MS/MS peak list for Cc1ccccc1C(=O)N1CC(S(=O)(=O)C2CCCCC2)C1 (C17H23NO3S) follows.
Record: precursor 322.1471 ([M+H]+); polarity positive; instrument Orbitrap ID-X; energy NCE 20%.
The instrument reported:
> 30 % at m/z 119.0485 [C8H7O+].
5–30 % at m/z 186.0549,214.0865,322.1453.
≤ 5 % at m/z 215.0943.
